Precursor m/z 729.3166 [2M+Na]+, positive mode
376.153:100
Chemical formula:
C21H23NO4
Product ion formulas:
376.153 C21H23NNaO4+
MS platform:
Bruker timsTOF Pro 2
Which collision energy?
40 eV
Collision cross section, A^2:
271.1
